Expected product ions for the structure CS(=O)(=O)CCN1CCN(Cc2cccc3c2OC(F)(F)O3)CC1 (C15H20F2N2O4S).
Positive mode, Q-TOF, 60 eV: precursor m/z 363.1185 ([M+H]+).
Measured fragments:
+++ [30-100%]: 105.0343; 171.0262 | ++ [5-30%]: 77.0395; 83.0612 [C4H7N2+]; 84.0695 [C4H8N2+]; 113.1081 [C6H13N2+]; 150.0593 [C5H12NO2S+]; 214.0682
Ion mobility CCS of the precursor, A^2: 173.8
